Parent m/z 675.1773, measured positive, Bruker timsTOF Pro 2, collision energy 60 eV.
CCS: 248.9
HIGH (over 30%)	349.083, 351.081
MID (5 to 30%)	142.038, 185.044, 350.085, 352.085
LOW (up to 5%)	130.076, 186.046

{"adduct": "[2M+Na]+", "neutral_mass": "326.0934", "formula": "C17H15ClN4O", "fragments": "185.044 C7H6N4NaO+", "smiles": "O=C(NC(c1ccc(Cl)cc1)C1CC1)c1nccn2ccnc12"}
